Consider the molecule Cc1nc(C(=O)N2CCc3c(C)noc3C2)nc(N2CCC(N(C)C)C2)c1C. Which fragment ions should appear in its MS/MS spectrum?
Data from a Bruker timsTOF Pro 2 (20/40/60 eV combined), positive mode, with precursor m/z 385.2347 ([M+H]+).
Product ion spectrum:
122.0610 110
134.0723 34
148.0877 36
162.1029 40
174.1029 116
176.1148 52
189.1140 89
191.1300 45
203.1297 97
204.1367 229
219.1610 79
231.1246 31
312.1656 36
340.1777 54
357.2209 61
385.2366 999
